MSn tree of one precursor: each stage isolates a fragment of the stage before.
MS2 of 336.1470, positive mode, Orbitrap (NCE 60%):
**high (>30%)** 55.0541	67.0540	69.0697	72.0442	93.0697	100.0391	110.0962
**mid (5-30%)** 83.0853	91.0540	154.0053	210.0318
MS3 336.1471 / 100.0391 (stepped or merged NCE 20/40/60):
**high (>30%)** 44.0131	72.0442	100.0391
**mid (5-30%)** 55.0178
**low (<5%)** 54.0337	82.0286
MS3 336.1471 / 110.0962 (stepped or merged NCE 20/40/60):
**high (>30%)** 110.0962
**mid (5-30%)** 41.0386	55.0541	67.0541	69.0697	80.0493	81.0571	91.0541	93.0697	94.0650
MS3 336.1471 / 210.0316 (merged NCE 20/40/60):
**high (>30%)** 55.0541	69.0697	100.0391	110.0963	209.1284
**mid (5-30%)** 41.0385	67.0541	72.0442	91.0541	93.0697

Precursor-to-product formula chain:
C17H23ClN3O2+, minus C13H17ClN2 gives C4H6NO2+
C17H23ClN3O2+, minus C10H11ClN2O2 gives C7H12N+
C17H23ClN3O2+, minus C7H14N2 gives C10H9ClNO2+
What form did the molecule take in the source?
[M+H]+
Proposed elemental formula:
C17H22ClN3O2
Any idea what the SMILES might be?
CCC1CCCC1=NNC(=O)CCC(=O)Nc1ccccc1Cl
